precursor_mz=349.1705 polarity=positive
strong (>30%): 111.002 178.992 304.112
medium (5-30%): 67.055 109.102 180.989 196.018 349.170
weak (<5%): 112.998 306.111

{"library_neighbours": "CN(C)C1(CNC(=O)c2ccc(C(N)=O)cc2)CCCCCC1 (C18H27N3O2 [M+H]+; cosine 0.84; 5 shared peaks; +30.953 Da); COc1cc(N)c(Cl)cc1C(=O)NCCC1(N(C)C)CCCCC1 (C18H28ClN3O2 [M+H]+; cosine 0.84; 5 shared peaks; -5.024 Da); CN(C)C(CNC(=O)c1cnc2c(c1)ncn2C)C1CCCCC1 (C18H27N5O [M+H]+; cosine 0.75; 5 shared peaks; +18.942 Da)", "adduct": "[M+H]+", "formula": "C17H24N4O2S", "precursor_ion": "C17H25N4O2S+", "fragments": "304.112 C15H18N3O2S+; 178.992 C7H3N2O2S+; 109.102 C8H13+; 67.055 C5H7+", "neutral_losses": "C2H7N (dimethylamine or ethylamine) to 304.112", "rdbe": "8", "smiles": "s1ccn2c(=O)c(C(=O)NCC3(N(C)C)CCCCCC3)cnc12", "name": "N-{[1-(dimethylamino)cycloheptyl]methyl}-5-oxo-5H-[1,3]thiazolo[3,2-a]pyrimidine-6-carboxamide", "instrument": "Bruker timsTOF Pro 2", "collision_energy": "stepped 20/40/60 eV", "ccs": "183.6"}
